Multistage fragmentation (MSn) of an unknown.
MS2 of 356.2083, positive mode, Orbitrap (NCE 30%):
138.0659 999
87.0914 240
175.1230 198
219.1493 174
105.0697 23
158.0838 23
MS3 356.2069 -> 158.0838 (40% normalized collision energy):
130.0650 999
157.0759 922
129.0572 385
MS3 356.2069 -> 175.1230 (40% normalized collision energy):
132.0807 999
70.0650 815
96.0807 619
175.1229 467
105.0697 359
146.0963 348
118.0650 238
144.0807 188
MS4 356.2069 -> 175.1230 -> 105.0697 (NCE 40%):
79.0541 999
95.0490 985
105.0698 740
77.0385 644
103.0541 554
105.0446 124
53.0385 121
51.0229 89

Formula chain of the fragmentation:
C19H26N5O2+ -(C9H16N3O2)-> C10H10N2+
C19H26N5O2+ -(C8H11N3O2)-> C11H15N2+ -(C3H6N2)-> C8H9+
{"adduct": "[M+H]+", "formula": "C19H25N5O2", "smiles": "Cn1nc(C)cc1NC(=O)N1CCN(C(=O)Cc2ccc(C)cc2)CC1"}
